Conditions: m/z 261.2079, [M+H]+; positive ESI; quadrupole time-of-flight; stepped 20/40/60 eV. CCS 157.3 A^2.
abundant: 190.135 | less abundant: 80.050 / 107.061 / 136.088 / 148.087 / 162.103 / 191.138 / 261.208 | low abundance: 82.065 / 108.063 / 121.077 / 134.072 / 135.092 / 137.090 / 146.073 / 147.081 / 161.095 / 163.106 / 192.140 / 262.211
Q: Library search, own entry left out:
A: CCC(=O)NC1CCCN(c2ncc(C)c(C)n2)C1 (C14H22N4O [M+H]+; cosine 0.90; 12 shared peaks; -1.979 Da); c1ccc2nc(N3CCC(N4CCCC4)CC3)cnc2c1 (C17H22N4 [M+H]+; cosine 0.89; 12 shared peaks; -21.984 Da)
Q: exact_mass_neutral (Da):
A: 260.2001
Q: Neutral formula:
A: C15H24N4
Q: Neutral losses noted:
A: C4H9N (pyrrolidine) to 190.135
Q: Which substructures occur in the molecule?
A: tertiary amine, piperidine, pyrrolidine
Q: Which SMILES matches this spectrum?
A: Cc1cnc(C)c(N2CCCC(N3CCCC3)C2)n1
